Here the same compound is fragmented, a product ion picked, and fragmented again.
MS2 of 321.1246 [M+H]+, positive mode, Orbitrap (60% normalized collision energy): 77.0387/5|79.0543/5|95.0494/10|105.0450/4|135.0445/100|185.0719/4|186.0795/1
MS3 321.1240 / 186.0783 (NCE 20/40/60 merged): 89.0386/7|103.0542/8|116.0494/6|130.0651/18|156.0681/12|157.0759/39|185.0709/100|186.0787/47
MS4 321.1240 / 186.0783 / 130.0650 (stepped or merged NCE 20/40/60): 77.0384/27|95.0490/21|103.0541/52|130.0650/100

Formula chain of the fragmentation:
C19H17N2O3+, minus C8H7O2 gives C11H10N2O+, minus C2H2NO gives C9H8N+
- Anyone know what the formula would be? C19H16N2O3
- What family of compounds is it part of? Isoquinolones and derivatives
- Identify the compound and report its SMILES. COc1ccccc1C(=O)N1CCn2c1cc1ccccc1c2=O
